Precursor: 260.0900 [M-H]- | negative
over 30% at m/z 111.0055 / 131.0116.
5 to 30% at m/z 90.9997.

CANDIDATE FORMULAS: C12H14F3NO2 (-1.5 ppm), C7H15ClF3N5 (+1.8 ppm), C5H11F4N7O (+4.4 ppm), C9H15N3O6 (+4.6 ppm), C11H20NO2PS (+7.8 ppm); 20 CHNOPSFCl formulas within 10 ppm
FORMULA: C12H14F3NO2
SMILES: CCC(C)(CO)NC(=O)c1cc(F)c(F)cc1F
NAME: 2,4,5-trifluoro-N-(1-hydroxy-2-methylbutan-2-yl)benzamide
INSTRUMENT: Bruker timsTOF Pro 2
COLLISION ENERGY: 40 eV
CCS: 153.0
